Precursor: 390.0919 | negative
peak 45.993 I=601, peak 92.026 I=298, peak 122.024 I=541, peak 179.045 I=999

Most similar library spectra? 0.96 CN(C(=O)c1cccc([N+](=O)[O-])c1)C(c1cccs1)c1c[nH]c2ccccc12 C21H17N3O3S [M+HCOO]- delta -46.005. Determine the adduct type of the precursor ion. [M-H]-. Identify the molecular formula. C21H17N3O3S. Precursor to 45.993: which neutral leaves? C21H16N2OS. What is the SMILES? CN(C(=O)c1ccccc1[N+](=O)[O-])C(c1cccs1)c1c[nH]c2ccccc12. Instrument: Orbitrap ID-X, MSn scans merged into one pseudo-MS2. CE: merged NCE 20/30/40/60.
